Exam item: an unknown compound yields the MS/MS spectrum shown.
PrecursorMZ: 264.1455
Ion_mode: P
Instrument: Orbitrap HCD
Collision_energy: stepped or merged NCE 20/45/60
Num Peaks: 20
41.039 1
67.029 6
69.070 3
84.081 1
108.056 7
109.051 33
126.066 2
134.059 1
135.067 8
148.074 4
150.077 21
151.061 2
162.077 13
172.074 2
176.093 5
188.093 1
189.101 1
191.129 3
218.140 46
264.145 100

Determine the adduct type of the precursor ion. [M+H]+. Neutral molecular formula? C12H17N5O2. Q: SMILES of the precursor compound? CCCCC(Nc1cc(C)nc2ncnn12)C(=O)O.
